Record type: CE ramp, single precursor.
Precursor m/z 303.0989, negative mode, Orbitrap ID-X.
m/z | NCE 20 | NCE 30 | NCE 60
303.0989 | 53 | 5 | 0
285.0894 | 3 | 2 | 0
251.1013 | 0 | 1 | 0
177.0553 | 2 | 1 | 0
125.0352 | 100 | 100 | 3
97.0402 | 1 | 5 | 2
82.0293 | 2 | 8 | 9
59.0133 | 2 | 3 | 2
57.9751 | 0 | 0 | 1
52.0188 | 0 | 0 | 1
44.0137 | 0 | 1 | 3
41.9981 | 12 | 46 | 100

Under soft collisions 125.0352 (C5H5N2O2-) leads; under hard collisions 41.9981 (CNO-) leads.
1. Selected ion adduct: [M-H]-
2. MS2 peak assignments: 125.0352 C5H5N2O2-; 41.9981 CNO-
3. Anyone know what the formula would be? C15H16N2O5
4. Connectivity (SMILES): n1coc(C)c1C(=O)NC(CC(=O)O)c1cccc(OC)c1
